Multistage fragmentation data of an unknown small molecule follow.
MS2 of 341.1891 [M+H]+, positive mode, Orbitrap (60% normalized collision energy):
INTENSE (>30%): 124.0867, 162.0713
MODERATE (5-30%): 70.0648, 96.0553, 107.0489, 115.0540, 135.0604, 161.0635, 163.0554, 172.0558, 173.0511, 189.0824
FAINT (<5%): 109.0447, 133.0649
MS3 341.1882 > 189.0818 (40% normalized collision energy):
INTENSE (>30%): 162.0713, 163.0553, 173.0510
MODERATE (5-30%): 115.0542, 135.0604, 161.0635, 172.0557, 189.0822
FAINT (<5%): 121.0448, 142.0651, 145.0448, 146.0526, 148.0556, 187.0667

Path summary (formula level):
C18H22FN6+ -(C7H12N4)-> C11H10FN2+
Question: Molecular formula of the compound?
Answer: C18H21FN6
Question: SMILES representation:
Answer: CCn1nc(C)c(CN2CCc3[nH]cnc3C2c2ccc(F)cc2)n1
